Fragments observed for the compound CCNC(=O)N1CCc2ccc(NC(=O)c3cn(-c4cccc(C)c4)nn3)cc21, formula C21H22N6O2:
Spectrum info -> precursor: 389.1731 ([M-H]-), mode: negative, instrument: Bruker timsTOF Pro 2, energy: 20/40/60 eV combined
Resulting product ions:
Dominant (>30%): m/z 133.079, 159.055 [C9H7N2O-], 290.128 [C18H16N3O-]
Intermediate (5-30%): m/z 133.074, 262.137
